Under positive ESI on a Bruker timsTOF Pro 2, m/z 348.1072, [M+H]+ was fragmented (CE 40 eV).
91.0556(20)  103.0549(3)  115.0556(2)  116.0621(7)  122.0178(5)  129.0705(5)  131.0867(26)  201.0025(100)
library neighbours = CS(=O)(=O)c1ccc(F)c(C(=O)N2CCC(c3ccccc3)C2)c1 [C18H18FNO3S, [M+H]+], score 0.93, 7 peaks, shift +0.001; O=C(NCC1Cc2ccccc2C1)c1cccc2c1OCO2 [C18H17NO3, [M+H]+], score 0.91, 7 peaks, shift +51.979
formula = C18H18FNO3S
groups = amide; sulfone; benzene ring; pyrrolidine; aryl fluoride
smiles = CS(=O)(=O)c1ccc(F)c(C(=O)N2CCCC2c2ccccc2)c1
